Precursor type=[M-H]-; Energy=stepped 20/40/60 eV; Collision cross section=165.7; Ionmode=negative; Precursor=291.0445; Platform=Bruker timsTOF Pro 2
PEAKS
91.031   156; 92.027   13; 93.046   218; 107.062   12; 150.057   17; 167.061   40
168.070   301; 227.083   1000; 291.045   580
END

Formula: C13H12N2O4S
Smiles: COC(=O)c1cccc(S(=O)(=O)Nc2ccccn2)c1
